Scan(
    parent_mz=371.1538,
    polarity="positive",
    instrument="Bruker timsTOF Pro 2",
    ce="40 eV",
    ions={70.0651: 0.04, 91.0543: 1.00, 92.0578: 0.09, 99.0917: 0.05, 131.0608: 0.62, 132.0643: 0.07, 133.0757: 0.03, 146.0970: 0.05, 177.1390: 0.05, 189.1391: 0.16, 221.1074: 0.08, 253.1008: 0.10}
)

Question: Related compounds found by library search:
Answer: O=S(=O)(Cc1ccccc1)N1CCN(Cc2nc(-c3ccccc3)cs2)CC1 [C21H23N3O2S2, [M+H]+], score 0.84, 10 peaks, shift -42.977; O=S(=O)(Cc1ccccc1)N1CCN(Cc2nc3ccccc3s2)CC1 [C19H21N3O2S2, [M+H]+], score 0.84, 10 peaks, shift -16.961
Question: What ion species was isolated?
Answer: [M+H]+
Question: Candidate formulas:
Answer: C19H22N4O2S (+0.5 ppm), C15H25ClF2N2O4 (-1.5 ppm), C12H24F5N2O3P (+5.5 ppm), C18H24ClF5 (-5.8 ppm), C14H20ClFN8O (+8.8 ppm); 88 CHNOPSFCl formulas within 10 ppm
Question: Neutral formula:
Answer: C19H22N4O2S
Question: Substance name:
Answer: 2-[(4-phenylmethanesulfonylpiperazin-1-yl)methyl]-1H-1,3-benzodiazole
Question: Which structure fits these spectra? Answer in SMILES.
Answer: C(c1ccccc1)S(=O)(=O)N1CCN(Cc2nc3ccccc3[nH]2)CC1
